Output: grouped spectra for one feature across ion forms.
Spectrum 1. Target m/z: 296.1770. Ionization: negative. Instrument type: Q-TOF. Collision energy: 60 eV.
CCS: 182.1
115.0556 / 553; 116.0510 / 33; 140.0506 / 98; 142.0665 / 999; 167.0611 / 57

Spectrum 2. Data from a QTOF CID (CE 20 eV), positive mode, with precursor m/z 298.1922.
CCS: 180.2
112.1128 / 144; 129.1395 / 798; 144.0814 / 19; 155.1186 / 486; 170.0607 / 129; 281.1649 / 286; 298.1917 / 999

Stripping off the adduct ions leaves 297.1843 from 296.1770 as [M-H]-, 297.1849 from 298.1922 as [M+H]+.
{"formula": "C18H23N3O", "fragments": "from the [M+H]+ precursor, 281.1649 C18H21N2O+, 170.0607 C11H8NO+, 155.1186 C8H15N2O+, 129.1395 C7H17N2+, 112.1128 C7H14N+", "smiles": "CC1CCN(C(=O)c2ccc(-c3ccccc3)[nH]2)C(CN)C1", "name": "1-[4-methyl-1-(5-phenyl-1H-pyrrole-2-carbonyl)piperidin-2-yl]methanamine"}
